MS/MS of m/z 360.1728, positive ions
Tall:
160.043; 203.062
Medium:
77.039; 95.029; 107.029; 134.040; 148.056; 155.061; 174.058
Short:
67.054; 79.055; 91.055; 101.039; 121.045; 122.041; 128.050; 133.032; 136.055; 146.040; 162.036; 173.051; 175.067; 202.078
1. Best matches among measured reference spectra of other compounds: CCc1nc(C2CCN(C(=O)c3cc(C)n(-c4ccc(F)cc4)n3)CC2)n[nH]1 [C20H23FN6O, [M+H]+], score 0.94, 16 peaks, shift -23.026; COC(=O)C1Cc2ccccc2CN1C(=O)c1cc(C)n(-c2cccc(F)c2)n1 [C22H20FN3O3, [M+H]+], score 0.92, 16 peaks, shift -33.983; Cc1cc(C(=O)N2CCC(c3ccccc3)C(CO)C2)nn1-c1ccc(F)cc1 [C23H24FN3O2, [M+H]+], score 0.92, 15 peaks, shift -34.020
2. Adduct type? [M+H]+
3. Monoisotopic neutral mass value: 359.1645
4. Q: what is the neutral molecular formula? C19H22FN3O3
5. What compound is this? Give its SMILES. Cc1cc(C(=O)NC2CC(O)C23CCOCC3)nn1-c1cccc(F)c1
6. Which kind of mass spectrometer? Bruker timsTOF Pro 2
7. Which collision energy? 60 eV
8. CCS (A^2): 188.8
